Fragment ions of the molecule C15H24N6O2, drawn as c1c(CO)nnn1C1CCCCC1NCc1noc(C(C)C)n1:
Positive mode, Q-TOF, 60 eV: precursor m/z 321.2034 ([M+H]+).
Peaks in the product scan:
> 30 %: m/z 77.039 [C6H5+] 79.055 [C6H7+] 81.070 [C6H9+] 110.097 [C7H12N+]
5–30 %: m/z 68.050 [C4H6N+] 80.049 82.066 [C5H8N+] 91.055 [C7H7+] 93.070 [C7H9+] 94.066 [C6H8N+] 95.073 [C6H9N+] 96.081 [C6H10N+] 108.081 [C7H10N+] 110.072 [C5H8N3+] 134.097 135.092 [C8H11N2+]
